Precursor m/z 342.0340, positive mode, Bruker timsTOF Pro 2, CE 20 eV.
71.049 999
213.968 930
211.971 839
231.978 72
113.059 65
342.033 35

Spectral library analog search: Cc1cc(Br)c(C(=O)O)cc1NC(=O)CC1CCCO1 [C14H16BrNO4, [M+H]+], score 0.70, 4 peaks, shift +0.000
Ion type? [M+H]+
What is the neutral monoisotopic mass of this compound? 341.0263
Identify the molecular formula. C14H16BrNO4
Peak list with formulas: 211.971 C8H7BrNO+, 113.059 C6H9O2+, 71.049 C4H7O+
What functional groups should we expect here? carboxylic acid, amide, benzene ring, aryl bromide
Putative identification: 5-bromo-2-methyl-3-[2-(oxolan-2-yl)acetamido]benzoic acid
Which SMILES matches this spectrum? Cc1c(NC(=O)CC2CCCO2)cc(Br)cc1C(=O)O
